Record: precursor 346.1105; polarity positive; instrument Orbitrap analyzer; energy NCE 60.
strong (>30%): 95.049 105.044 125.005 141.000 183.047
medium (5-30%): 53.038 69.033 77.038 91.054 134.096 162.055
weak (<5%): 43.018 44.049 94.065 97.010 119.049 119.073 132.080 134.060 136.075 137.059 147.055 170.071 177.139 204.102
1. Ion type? [M+H]+
2. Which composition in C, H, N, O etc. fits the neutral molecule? C18H19NO4S
3. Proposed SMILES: CC(=O)c1cccc(NC(=O)CCCS(=O)(=O)c2ccccc2)c1
